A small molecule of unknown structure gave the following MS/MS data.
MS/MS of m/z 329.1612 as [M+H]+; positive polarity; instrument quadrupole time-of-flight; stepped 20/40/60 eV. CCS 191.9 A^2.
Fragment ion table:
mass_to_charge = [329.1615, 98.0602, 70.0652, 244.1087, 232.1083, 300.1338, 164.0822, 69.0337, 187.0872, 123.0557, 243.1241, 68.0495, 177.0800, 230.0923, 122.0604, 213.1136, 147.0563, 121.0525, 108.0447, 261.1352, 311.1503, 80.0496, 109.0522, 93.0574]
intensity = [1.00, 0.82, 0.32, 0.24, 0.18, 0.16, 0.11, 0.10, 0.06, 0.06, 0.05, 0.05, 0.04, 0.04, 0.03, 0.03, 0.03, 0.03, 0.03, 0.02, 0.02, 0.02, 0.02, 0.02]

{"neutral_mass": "328.1535", "precursor_ion": "C17H21N4O3+", "fragments": "244.1087 C13H14N3O2+; 98.0602 C5H8NO+; 70.0652 C4H8N+", "diagnostic_ions": "70.0652 = pyrrolinium (proline/pyrrolidine immonium)", "formula": "C17H20N4O3", "rdbe": "10", "groups": "amide; secondary amine; benzene ring; pyrrolidine", "smiles": "O=C(Nc1ccc(OCc2noc(C3CC3)n2)cc1)C1CCNC1"}
